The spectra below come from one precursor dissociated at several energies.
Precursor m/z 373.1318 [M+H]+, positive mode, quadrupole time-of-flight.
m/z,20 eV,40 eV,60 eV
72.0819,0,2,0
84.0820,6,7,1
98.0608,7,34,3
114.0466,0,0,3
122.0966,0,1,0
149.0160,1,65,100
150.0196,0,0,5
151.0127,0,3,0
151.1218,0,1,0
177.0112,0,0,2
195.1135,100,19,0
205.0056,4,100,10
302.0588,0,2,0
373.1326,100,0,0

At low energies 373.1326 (C20H22ClN2O3+) dominates the spectrum; 149.0160 (C9H6Cl+) does so at high energies.
Which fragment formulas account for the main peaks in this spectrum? 205.0056 C11H6ClO2+; 195.1135 C10H15N2O2+; 149.0160 C9H6Cl+; 98.0608 C5H8NO+
Assigned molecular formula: C20H21ClN2O3
2D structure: C1CN(C(=O)c2ccc(-c3ccccc3Cl)o2)CC1C(=O)N1CCCC1
Compound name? 1-[5-(2-chlorophenyl)furan-2-carbonyl]-3-(pyrrolidine-1-carbonyl)pyrrolidine
